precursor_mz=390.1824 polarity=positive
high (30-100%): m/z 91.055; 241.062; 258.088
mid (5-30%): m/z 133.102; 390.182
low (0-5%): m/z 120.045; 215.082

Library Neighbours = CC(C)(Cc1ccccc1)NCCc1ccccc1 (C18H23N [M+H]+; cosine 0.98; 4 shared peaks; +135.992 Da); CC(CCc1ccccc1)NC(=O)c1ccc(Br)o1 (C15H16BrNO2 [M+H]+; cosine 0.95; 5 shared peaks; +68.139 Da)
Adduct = [M+H]+
Neutral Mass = 389.1739
Formula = C23H23N3O3
Precursor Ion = C23H24N3O3+
Smiles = CCCC(NC(=O)c1ccc(NC(=O)c2ccc(=O)[nH]c2)cc1)c1ccccc1
Instrument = Bruker timsTOF Pro 2
Collision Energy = 20 eV
Ccs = 208.1
